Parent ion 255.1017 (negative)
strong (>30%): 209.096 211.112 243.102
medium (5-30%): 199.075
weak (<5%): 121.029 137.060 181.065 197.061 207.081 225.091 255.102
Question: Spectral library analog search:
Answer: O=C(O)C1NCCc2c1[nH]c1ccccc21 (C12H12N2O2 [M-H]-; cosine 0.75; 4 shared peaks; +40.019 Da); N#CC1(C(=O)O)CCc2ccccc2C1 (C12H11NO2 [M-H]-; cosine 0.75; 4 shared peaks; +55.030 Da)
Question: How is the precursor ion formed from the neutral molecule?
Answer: [M-H]-
Question: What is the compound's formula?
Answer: C16H16O3
Question: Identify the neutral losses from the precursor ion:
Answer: CO2 (carbon dioxide) to 211.112; CH2O2 (formic acid (or H2O + CO)) to 209.096
Question: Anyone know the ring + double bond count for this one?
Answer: 9
Question: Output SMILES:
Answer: CC(C(=O)O)c1cccc(C(O)c2ccccc2)c1
Question: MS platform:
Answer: Orbitrap ID-X
Question: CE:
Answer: 20% (normalized)
